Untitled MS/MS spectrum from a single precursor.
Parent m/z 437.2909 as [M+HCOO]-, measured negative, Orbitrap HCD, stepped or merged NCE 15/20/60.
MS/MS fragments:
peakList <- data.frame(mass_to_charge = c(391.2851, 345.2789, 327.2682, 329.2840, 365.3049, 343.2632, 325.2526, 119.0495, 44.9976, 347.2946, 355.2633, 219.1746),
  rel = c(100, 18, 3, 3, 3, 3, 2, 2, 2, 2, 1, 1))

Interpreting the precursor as [M+HCOO]- gives M = 437.2909 - 44.9982, i.e. 392.2927 Da.
10 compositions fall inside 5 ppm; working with C24H40O4 (+0.1 ppm; RDBE 5).
Which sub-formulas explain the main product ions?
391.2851 C24H39O4-, loss of formic acid from the adduct (CH2O2)
345.2789 C23H37O2-, loss of C2H4O4
329.2840 C23H37O-, loss of C2H4O5
327.2682 C23H35O-, loss of C2H6O5
Here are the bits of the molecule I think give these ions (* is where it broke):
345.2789 *CCC(C)C1CCC2C3C(O)CC4CCCCC4(C)C3CC(O)C12C
State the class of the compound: Steroids and steroid derivatives
Output: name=Isodeoxycholic acid; formula=C24H40O4; smiles=CC(CCC(=O)O)C1CCC2C3C(O)CC4CCCCC4(C)C3CC(O)C12C
